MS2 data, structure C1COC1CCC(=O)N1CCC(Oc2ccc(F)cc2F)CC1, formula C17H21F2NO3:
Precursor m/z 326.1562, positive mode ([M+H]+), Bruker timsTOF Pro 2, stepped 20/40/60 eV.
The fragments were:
326.157 (100, C17H22F2NO3+), 308.146 (23, C17H20F2NO2+), 214.105 (18, C11H14F2NO+), 84.081 (18, C5H10N+), 296.146 (17, C16H20F2NO2+), 240.084 (17, C12H12F2NO2+), 143.031 (11, C7H5F2O+), 110.061 (8), 113.021 (5, C6H3F2+), 127.036 (5, C7H5F2+), 115.036 (5, C6H5F2+), 212.052 (5, C10H8F2NO2+), 82.066 (3, C5H8N+)
